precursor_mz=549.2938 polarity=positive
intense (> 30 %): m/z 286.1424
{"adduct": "[2M+Na]+", "formula": "C15H21NO3", "instrument": "Bruker timsTOF Pro 2", "collision_energy": "20/40/60 eV combined", "ccs": "221.5"}
